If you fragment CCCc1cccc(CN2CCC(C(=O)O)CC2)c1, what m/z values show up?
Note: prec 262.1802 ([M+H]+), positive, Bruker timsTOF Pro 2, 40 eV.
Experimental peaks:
No.	Mass	Abundance (%)	Annotation
1	133.1021	100	C10H13+
2	105.0707	65	C8H9+
3	91.0549	27	C7H7+
4	79.0546	6	C6H7+
5	77.0390	4	C6H5+
6	103.0551	4	C8H7+
7	104.0626	3	C8H8+
8	131.0862	3	C10H11+
9	93.0703	3	C7H9+
10	82.0654	2	C5H8N+
Ion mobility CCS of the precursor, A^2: 165.4
